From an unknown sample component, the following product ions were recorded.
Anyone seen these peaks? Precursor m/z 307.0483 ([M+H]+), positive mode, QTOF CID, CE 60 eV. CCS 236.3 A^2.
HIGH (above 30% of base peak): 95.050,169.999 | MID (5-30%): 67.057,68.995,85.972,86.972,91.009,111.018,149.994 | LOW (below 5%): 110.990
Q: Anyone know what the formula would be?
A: C10H9F3N4O2S
Q: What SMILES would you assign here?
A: CC(NC(=O)Nc1nnc(C(F)(F)F)s1)c1ccco1
